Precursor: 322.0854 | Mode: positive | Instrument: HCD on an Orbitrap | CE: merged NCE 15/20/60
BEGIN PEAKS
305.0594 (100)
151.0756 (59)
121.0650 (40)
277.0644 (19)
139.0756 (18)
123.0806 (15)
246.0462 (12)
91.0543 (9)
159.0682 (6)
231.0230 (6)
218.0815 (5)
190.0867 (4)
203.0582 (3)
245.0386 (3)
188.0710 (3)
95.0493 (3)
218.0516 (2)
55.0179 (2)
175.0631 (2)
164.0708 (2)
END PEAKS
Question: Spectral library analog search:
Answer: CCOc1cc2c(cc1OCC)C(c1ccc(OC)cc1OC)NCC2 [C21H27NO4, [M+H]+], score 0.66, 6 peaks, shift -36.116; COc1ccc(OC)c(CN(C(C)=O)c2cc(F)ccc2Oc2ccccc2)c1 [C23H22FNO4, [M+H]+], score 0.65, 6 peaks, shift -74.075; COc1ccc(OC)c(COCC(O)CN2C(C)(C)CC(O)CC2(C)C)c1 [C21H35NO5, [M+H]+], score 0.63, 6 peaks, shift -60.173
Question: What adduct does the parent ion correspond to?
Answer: [M+H]+
Question: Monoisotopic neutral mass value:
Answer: 321.0783
Question: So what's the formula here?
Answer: C14H15N3O4S
Question: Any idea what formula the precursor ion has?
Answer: C14H16N3O4S+
Question: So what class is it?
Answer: Pyrimidines and pyrimidine derivatives
Question: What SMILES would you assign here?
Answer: COc1ccc(OC)c(-c2cc(=O)[nH]c(=S)n2CC(N)=O)c1
